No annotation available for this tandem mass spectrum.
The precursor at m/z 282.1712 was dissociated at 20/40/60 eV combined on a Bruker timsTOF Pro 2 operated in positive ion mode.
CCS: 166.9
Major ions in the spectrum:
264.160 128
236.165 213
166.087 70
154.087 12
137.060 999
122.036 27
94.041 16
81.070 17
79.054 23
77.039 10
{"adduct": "[M+H]+", "precursor_ion": "C15H24NO4+", "formula": "C15H23NO4", "rdbe": "5", "groups": "carboxylic acid; amide; furan", "smiles": "CCc1cc(C)c(C(=O)NCC(CC)(CC)C(=O)O)o1"}
